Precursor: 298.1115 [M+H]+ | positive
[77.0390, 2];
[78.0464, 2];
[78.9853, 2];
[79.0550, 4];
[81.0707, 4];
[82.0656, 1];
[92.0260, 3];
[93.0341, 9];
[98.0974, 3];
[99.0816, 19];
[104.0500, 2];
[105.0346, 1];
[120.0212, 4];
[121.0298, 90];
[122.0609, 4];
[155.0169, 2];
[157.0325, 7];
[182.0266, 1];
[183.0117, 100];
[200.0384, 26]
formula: C14H19NO4S
groups: amide, sulfone, benzene ring
smiles: CC1OCCC1(C)NC(=O)c1ccc(S(C)(=O)=O)cc1
name: N-(2,3-dimethyloxolan-3-yl)-4-methanesulfonylbenzamide
instrument: Bruker timsTOF Pro 2
collision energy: 40 eV
ccs: 173.1
